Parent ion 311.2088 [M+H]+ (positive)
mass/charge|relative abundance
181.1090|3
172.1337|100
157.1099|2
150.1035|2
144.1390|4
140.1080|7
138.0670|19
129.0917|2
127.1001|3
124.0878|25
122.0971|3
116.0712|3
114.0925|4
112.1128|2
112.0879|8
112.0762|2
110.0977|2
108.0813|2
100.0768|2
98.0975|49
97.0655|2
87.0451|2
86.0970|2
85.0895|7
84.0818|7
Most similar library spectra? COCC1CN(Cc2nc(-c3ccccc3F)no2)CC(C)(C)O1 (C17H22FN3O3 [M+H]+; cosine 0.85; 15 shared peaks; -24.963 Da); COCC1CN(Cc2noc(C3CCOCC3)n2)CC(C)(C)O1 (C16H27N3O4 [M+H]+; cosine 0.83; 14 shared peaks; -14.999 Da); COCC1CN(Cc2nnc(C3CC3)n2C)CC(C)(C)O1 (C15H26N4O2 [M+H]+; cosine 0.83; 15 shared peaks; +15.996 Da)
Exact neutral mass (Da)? 310.2005
MolecularFormula: C15H26N4O3
Major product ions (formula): 172.1337 C9H18NO2+; 138.0670 C6H8N3O+; 124.0878 C6H10N3+; 112.0879 C5H10N3+; 98.0975 C6H12N+
Proposed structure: COCC1CN(CC(=O)Nc2cc(C)nn2C)CC(C)(C)O1
What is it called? N-(1,3-dimethyl-1H-pyrazol-5-yl)-2-[6-(methoxymethyl)-2,2-dimethylmorpholin-4-yl]acetamide
Which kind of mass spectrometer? Bruker timsTOF Pro 2
Energy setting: 40 eV
CCS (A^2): 181.1
